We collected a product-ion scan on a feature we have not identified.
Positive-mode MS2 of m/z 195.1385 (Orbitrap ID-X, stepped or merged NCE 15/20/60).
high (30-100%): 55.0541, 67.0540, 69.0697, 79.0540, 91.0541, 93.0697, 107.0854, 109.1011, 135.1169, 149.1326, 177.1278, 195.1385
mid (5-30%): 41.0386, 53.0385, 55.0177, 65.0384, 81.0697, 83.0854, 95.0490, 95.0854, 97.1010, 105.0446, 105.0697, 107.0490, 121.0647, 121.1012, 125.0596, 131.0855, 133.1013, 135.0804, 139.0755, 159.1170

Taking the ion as [M+H-H2O]+, the neutral mass is 195.1385 + 17.0033 = 212.1418 Da.
The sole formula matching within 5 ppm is C12H20O3, at +2.6 ppm with RDBE 3.
Identify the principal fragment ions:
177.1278 C12H17O+, loss of water (H2O)
149.1326 C11H17+, loss of formic acid (or H2O + CO) (CH2O2)
135.1169 C10H15+, loss of C2H4O2
109.1011 C8H13+, loss of C4H6O2
93.0697 C7H9+, loss of C5H10O2
79.0540 C6H7+, loss of C6H12O2
55.0541 C4H7+, loss of C8H12O2
Compound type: Dihydrofurans / Furanones
What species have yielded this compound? Streptomyces koyangensis, Streptomyces albidoflavus
On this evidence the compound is 5-(6-Methyl-6-hydroxyheptyl)furan-2(5H)-one (C12H20O3), SMILES CC(C)(O)CCCCCC1C=CC(=O)O1.
